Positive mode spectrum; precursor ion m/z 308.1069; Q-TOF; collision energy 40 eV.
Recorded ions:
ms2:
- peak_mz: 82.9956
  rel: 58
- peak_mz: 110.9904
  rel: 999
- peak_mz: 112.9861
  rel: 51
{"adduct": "[M+H]+", "formula": "C14H17N3O3S", "groups": "amide; thiophene", "smiles": "Cc1noc(C(NC(=O)c2ccsc2)C2CCOCC2)n1"}
